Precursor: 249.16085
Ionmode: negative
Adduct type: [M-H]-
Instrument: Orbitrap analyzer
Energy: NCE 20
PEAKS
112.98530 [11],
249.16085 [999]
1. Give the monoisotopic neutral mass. 250.1681
2. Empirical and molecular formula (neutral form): C14H22N2O2
